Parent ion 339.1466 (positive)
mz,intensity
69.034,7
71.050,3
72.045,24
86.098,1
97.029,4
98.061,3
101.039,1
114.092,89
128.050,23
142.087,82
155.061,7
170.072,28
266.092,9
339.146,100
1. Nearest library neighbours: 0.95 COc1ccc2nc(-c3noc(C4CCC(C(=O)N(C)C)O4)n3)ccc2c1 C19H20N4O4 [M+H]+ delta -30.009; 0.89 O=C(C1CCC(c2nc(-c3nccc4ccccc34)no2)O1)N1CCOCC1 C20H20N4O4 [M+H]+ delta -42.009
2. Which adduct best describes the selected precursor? [M+H]+
3. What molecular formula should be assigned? C18H18N4O3
4. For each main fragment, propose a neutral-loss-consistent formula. 170.072 C10H8N3+, 142.087 C7H12NO2+, 128.050 C9H6N+, 114.092 C6H12NO+, 72.045 C3H6NO+
5. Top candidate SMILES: c1cc2ccccc2c(-c2noc(C3CCC(C(=O)N(C)C)O3)n2)n1
6. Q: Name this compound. (2R,5S)-5-[3-(isoquinolin-1-yl)-1,2,4-oxadiazol-5-yl]-N,N-dimethyloxolane-2-carboxamide
7. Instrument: Bruker timsTOF Pro 2
8. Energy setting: stepped 20/40/60 eV
9. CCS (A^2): 172.4
